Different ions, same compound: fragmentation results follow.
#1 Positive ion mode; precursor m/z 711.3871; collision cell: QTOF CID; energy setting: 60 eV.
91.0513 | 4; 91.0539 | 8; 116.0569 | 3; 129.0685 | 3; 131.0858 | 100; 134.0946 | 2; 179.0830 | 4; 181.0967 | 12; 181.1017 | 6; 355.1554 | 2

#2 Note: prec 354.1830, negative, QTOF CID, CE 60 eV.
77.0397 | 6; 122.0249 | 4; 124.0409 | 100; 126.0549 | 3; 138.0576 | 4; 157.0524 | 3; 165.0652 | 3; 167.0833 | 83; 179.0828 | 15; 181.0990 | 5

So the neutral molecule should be 355.1899 from 711.3871 as [2M+H]+; 355.1903 from 354.1830 as [M-H]-.
Formula	C20H25N3O3
Fragments	from the [M-H]- precursor, 181.0990 C9H13N2O2-, 179.0828 C9H11N2O2-, 167.0833 C8H11N2O2-, 124.0409 C6H6NO2-, 77.0397 C6H5-
Smiles	O=C1NC(=O)C2(C)CN(CC(=O)NC(c3ccccc3)C3CC3)CC12C
